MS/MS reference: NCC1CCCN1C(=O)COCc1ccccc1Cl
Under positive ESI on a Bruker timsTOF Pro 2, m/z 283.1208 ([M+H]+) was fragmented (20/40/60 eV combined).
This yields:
**abundant [above 30% of base peak]** 125.0162 [C7H6Cl+], 283.1213 [C14H20ClN2O2+]
**less abundant [5-30%]** 89.0398 [C7H5+], 99.0007, 266.0962 [C14H17ClNO2+]
**low abundance [below 5%]** 84.0819 [C5H10N+], 142.0869 [C7H12NO2+], 157.0980 [C7H13N2O2+], 208.0894 [C12H15ClN+]
